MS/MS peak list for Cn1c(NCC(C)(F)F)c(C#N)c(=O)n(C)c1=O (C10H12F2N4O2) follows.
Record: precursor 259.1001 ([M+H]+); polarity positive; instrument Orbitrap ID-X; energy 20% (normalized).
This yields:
134.071 (3)
182.073 (7)
239.094 (28)
259.101 (100)
